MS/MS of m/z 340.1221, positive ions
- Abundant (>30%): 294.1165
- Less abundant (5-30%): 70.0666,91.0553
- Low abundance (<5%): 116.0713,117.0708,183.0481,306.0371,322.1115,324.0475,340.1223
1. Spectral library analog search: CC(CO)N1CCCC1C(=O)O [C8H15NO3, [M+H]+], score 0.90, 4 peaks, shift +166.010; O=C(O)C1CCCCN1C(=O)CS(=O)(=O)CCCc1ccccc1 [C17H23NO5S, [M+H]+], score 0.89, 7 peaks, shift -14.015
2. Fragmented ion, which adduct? [M+H]+
3. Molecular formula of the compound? C16H21NO5S
4. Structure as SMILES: O=C(O)C1CCCN1C(=O)CS(=O)(=O)CCCc1ccccc1
5. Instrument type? Bruker timsTOF Pro 2
6. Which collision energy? 20/40/60 eV combined
7. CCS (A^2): 172.7
